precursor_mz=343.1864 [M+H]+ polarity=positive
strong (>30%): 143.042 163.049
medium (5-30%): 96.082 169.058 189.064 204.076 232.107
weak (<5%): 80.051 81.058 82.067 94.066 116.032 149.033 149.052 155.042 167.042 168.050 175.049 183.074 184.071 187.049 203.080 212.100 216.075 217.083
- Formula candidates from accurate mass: C16H26N2O6 (+0.1 ppm), C15H21F3N6 (+3.3 ppm), C14H23FN6O3 (-7.1 ppm), C22H27FS (-7.7 ppm), C16H26F4O3 (-7.8 ppm); 43 CHNOPSFCl formulas within 10 ppm
- Molecular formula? C15H21F3N6
- Product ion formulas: 163.049 C6H6F3N2+, 143.042 C6H5F2N2+, 96.082 C6H10N+
- Any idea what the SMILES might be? CC(C)n1ncnc1CN1CCCC(c2ncc(C(F)(F)F)[nH]2)C1
- Which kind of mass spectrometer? Bruker timsTOF Pro 2
- Which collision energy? 60 eV
- CCS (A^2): 173.0
